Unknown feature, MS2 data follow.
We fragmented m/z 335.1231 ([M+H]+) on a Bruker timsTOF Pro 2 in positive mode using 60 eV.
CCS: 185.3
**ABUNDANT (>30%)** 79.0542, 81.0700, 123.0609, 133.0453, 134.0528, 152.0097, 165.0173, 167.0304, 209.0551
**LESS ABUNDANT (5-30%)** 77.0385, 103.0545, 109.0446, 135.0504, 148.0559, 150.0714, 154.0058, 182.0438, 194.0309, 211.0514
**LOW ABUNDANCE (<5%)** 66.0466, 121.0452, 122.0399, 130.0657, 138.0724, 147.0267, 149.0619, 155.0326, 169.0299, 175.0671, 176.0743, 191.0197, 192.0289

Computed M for [M+H]+: 335.1231 - 1.0073 = 334.1158
Accurate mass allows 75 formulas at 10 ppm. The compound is C17H19FN2O2S (+2.1 ppm, 9 rings plus double bonds).
Main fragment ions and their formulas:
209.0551 C10H10FN2S+, loss of C7H10O2
194.0309 C9H7FN2S+, loss of C8H13O2
192.0289 C10H7FNS+, loss of C7H13NO2
109.0446 C7H6F+, loss of C10H14N2O2S; fluorobenzyl
81.0700 C6H9+, loss of C11H11FN2O2S
79.0542 C6H7+, loss of C11H13FN2O2S
77.0385 C6H5+, loss of C11H15FN2O2S; phenyl
Identity: N-[4-(4-fluorophenyl)-5-methyl-1,3-thiazol-2-yl]-4-hydroxycyclohexane-1-carboxamide, C17H19FN2O2S, structure Cc1sc(NC(=O)C2CCC(O)CC2)nc1-c1ccc(F)cc1.
